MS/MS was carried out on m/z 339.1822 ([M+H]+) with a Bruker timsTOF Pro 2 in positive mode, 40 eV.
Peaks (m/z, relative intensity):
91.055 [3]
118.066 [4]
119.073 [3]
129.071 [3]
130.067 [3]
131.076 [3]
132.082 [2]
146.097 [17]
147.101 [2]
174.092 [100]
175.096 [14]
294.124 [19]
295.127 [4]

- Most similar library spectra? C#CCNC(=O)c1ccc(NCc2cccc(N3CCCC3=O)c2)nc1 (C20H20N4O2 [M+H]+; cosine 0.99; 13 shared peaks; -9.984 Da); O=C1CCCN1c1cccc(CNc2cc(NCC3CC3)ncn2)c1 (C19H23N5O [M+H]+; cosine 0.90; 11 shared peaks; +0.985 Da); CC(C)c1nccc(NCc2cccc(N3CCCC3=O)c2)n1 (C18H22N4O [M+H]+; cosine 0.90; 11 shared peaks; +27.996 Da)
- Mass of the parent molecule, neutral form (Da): 338.1743
- Which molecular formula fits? C19H22N4O2
- Characteristic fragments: 91.055 = benzyl/tropylium
- Suggested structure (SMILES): CCNC(=O)c1ccc(NCc2cccc(N3CCCC3=O)c2)nc1
